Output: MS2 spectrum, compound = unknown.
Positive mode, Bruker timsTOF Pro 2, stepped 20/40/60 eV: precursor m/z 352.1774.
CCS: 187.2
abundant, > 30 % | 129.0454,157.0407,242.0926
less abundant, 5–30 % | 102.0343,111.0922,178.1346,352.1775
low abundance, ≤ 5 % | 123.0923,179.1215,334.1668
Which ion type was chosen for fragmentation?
[M+H]+
Provide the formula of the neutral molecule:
C19H21N5O2
Identify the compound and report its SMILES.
Cc1nn(C)c(C)c1C1OCCC1NC(=O)c1ccc2nccnc2c1
